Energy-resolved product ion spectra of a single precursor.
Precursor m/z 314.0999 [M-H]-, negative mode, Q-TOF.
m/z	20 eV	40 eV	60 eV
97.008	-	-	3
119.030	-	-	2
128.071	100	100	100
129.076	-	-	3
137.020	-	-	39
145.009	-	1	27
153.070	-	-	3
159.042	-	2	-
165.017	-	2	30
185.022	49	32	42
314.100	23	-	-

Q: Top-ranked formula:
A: C15H16F3NO3
Q: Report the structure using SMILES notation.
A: C1CN(C(=O)Cc2ccc(C(F)(F)F)cc2)CCC1C(=O)O
